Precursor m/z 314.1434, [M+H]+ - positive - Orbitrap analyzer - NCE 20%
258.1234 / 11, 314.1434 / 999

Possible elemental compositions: C16H19N5S (0.0 ppm), C8H23N7O2S2 (+2.1 ppm), C18H20ClN3 (+4.9 ppm), C13H25F2NOS2 (+5.0 ppm); 17 CHNOPSFCl formulas within 5 ppm
Deduce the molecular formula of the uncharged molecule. C16H19N5S
